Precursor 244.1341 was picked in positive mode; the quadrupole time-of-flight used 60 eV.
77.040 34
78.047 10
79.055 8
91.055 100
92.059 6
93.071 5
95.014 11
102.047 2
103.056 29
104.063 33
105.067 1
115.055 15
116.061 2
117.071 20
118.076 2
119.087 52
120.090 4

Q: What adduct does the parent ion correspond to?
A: [M+H]+
Q: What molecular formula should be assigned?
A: C15H17NO2
Q: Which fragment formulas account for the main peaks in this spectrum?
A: 119.087 C9H11+; 117.071 C9H9+; 115.055 C9H7+; 104.063 C8H8+; 103.056 C8H7+; 95.014 C5H3O2+; 91.055 C7H7+; 77.040 C6H5+
Q: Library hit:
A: N-[(2,4-dimethylphenyl)methyl]-N-methylfuran-2-carboxamide
Q: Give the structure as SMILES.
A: Cc1ccc(CN(C)C(=O)c2ccco2)c(C)c1
